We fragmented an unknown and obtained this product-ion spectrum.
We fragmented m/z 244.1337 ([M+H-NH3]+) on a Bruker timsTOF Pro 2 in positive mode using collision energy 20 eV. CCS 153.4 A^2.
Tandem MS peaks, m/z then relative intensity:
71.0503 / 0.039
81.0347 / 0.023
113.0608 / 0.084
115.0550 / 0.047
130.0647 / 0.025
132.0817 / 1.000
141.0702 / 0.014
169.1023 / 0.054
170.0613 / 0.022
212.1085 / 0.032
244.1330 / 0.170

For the [M+H-NH3]+ case the neutral comes to 244.1337 + 16.0193 = 260.1530 Da.
10 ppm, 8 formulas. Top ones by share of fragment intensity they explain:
C15H20N2O2 +1.9 ppm, 92%
C12H21FN2O3 -2.5 ppm, 6%
C10H21ClN6 +5.2 ppm, 2%
C8H17FN8O +7.8 ppm, 85%
Assigning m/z 113.0608 as C6H9O2+ works for C15H20N2O2; the same peak has no subformula in C8H17FN8O.
Most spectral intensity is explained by C15H20N2O2; it sits at +1.9 ppm with RDBE 7.
Breaking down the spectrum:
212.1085 C14H14NO+, loss of methanol (CH4O)
132.0817 C9H10N+, loss of C6H8O2
115.0550 C9H7+, loss of C6H11NO2
113.0608 C6H9O2+, loss of C9H9N
71.0503 C4H7O+, loss of C11H11NO
Which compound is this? N-[(1R,2R)-1-amino-2,3-dihydro-1H-inden-2-yl]-3-methoxycyclobutane-1-carboxamide, C15H20N2O2, SMILES COC1CC(C(=O)NC2Cc3ccccc3C2N)C1.
